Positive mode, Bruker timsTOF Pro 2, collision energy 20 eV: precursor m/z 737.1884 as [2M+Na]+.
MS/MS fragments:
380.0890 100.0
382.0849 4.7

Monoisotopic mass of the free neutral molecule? 357.0993
Provide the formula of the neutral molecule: C17H16ClN5O2
